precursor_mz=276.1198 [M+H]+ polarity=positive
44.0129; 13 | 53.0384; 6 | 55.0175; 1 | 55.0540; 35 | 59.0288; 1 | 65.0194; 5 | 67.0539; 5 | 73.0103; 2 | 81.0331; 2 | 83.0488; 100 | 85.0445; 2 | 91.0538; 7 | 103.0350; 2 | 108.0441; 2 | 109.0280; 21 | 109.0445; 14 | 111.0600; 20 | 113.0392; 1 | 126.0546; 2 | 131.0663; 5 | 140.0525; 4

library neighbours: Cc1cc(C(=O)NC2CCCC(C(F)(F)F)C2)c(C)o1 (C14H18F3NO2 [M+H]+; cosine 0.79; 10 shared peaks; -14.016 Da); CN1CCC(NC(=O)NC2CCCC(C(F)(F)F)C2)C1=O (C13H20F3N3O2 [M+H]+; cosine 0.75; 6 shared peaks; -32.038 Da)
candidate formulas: C11H21N3OS2 (-0.3 ppm), C7H18FN3O7 (-1.3 ppm), C11H13N7O2 (-2.0 ppm), C6H13F4N7O (+2.7 ppm), C13H16F3NO2 (-2.9 ppm); 9 CHNOPSFCl formulas within 5 ppm
formula: C13H16F3NO2
smiles: Cc1cc(C(=O)NC2CCC(C(F)(F)F)CC2)co1
name: 5-methyl-N-[4-(trifluoromethyl)cyclohexyl]furan-3-carboxamide
instrument: Orbitrap ID-X
collision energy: 60% (normalized)
